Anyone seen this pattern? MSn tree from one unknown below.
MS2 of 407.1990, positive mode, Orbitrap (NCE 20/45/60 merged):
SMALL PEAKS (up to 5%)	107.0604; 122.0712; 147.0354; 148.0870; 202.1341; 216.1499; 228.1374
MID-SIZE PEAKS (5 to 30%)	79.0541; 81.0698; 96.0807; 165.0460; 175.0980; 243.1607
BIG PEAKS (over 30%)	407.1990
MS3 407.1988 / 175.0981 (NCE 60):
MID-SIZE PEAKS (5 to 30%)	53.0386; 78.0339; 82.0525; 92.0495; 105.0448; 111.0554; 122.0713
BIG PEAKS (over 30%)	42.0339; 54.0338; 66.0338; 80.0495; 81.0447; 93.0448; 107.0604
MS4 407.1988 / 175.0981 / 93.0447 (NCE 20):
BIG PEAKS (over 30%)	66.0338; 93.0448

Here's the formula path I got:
C22H24FN6O+, minus C13H13FN2O gives C9H11N4+
Question: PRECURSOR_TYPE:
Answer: [M+H]+
Question: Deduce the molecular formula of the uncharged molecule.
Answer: C22H23FN6O
Question: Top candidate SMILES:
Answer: Cc1cc(N2CCC(Cn3cnc4cc(F)ccc4c3=O)CC2)n2nc(C)cc2n1
